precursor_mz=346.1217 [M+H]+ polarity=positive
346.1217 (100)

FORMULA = C17H19N3O3S
INSTRUMENT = Orbitrap ID-X
COLLISION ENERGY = NCE 15
